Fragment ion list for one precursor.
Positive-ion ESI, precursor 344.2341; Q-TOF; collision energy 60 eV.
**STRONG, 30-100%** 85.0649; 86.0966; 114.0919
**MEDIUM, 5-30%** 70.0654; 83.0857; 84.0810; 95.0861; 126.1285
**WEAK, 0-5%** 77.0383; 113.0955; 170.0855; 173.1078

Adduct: [M+H]+
Formula: C20H29N3O2
Smiles: CCc1ccc(-c2noc(CN(CC)C3CCOC(C)(C)C3)n2)cc1
